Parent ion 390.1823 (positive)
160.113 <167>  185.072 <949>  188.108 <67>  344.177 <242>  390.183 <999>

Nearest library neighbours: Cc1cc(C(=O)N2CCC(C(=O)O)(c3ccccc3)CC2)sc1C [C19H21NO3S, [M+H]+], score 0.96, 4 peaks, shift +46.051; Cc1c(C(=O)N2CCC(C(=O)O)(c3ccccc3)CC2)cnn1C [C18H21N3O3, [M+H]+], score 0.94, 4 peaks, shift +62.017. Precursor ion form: [M+H]+. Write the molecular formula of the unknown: C23H23N3O3. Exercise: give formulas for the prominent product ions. 344.177 C22H22N3O+; 185.072 C11H9N2O+; 160.113 C11H14N+. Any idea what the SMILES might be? n1(-c2ccccc2C)cc(C(=O)N2CCC(C(=O)O)(c3ccccc3)CC2)cn1. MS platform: Bruker timsTOF Pro 2. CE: 20 eV. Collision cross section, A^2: 201.4.
